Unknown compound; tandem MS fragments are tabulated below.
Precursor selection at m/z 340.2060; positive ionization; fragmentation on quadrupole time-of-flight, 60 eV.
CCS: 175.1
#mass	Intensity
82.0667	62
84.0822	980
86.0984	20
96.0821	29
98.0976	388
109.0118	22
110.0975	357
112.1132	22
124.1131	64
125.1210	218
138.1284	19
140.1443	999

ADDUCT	[M+H]+
FORMULA	C17H29N3O2S
SMILES	CNS(=O)(=O)c1ccccc1CNC1CCN(CC(C)C)CC1
